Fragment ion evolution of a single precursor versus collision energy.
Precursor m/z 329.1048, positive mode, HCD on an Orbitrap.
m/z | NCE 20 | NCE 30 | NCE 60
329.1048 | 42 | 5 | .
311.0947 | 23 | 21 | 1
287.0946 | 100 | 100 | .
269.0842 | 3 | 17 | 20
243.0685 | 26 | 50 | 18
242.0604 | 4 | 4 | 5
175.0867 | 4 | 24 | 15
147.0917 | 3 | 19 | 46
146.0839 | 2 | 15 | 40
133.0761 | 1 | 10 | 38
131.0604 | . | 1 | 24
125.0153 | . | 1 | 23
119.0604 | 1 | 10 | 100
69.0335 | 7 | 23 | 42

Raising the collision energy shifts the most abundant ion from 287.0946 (C16H16ClN2O+) to 119.0604 (C7H7N2+).
Adduct: [M+H]+
Formula: C18H17ClN2O2
Smiles: CC1CC(=O)Nc2ccccc2N1C(=O)Cc1ccc(Cl)cc1
